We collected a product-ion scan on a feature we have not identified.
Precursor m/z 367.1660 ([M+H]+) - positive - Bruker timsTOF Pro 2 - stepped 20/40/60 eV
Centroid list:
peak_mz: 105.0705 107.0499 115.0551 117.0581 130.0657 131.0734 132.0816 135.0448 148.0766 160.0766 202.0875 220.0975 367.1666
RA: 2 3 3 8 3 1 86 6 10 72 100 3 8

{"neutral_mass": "366.1580", "precursor_ion": "C21H23N2O4+", "fragments": "202.0875 C12H12NO2+; 160.0766 C10H10NO+; 132.0816 C9H10N+", "formula": "C21H22N2O4", "rdbe": "12", "groups": "carboxylic acid; amide; lactam; benzene ring", "smiles": "CN(Cc1ccc(C(=O)O)cc1)C(=O)CCN1C(=O)CCc2ccccc21"}
